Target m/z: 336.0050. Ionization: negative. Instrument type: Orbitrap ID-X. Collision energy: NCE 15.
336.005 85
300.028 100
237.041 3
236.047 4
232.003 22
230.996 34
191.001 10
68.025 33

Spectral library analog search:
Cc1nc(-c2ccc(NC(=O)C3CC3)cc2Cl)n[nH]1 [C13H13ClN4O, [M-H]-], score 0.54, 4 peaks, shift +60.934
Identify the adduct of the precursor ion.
[M-H]-
Exact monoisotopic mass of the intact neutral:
337.0133
What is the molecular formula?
C13H9Cl2N5O2
Top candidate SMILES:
Cc1onc(-c2c(Cl)cccc2Cl)c1C(=O)Nn1cnnc1
